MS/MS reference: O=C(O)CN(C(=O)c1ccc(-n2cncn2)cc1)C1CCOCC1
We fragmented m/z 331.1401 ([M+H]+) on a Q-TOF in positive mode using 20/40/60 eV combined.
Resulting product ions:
145.040	118
145.064	292
172.051	237
190.062	351
201.077	172
203.093	265
287.150	113
331.140	999
